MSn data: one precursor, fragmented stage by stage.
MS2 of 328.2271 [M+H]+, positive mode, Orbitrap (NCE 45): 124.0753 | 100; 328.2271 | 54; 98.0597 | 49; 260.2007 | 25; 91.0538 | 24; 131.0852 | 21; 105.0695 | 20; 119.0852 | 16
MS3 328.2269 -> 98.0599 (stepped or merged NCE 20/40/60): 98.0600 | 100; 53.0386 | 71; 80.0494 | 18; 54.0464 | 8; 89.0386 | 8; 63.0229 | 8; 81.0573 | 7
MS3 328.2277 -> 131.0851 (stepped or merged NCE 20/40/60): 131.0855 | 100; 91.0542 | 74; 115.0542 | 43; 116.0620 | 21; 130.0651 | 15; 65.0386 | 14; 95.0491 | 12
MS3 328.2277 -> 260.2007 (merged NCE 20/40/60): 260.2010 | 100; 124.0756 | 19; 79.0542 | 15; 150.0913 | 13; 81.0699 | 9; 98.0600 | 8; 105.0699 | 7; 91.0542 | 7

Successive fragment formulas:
C21H30NO2+ -(C16H22O)-> C5H8NO+
C21H30NO2+ -(C11H19NO2)-> C10H11+
C21H30NO2+ -(C4H4O)-> C17H26NO+
{"formula": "C21H29NO2", "class": "Steroids and steroid derivatives / Estrane steroids", "name": "Norelgestromin", "smiles": "C12CCC3(CC)C(CCC3(O)C#C)C1CCC1=CC(=NO)CCC12"}
